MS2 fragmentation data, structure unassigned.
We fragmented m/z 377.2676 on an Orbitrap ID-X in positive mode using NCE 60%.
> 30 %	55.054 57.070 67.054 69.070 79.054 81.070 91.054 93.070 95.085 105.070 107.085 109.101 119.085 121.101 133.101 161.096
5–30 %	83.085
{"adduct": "[M+H-2H2O]+", "precursor_ion": "C23H37O4+", "diagnostic_ions": "69.070 = prenyl cation", "formula": "C23H40O6", "rdbe": "4", "class": "Lipids and lipid-like molecules > Prenol lipids > Diterpenoids", "smiles": "CC(=CC(C)CC(CO)CC(C)CC(C)C(C)O)C=C(CC(C)C(=O)O)C(=O)O"}
